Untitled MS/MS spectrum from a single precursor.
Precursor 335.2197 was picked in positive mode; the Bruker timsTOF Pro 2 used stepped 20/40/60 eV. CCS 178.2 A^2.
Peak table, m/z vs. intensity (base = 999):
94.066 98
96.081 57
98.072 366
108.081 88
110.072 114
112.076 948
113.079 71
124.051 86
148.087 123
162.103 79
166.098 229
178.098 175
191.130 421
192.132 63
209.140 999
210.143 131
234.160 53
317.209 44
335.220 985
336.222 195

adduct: [M+H]+
neutral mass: 334.2117
precursor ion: C16H27N6O2+
fragments: 209.140 C10H17N4O+, 191.130 C10H15N4+, 112.076 C6H10NO+
formula: C16H26N6O2
rdbe: 7
groups: alcohol; tertiary amine; piperidine
smiles: CC(C)Cc1noc(CN2CCCC(O)(Cc3nncn3C)C2)n1
